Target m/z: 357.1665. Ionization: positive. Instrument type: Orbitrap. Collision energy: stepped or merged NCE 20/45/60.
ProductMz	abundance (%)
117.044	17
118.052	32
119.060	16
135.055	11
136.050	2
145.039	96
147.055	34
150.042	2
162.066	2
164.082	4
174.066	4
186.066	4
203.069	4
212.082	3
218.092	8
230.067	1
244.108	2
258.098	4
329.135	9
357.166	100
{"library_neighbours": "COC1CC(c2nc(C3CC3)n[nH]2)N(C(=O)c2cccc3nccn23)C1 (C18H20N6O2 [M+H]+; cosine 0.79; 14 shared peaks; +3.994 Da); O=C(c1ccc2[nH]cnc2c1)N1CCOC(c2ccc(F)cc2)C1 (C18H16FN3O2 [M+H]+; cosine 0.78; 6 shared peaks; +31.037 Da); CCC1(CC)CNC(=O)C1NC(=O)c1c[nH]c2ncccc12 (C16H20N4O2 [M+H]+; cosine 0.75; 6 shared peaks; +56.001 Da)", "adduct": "[M+H]+", "candidate_formulas": "C9H21F5N6O3 (-0.9 ppm), C17H20N6O3 (-1.3 ppm), C17H23ClF2N4 (+3.6 ppm), C12H23F3N6OS (-3.9 ppm), C25H21FO (+4.4 ppm); 37 CHNOPSFCl formulas within 5 ppm", "formula": "C17H20N6O3", "fragments": "147.055 C8H7N2O+, 145.039 C8H5N2O+, 118.052 C7H6N2+", "rdbe": "11", "smiles": "c1cnc2ccc(C(=O)N3CC(OC)CC3c3n[nH]c(=O)n3CC)cn12"}
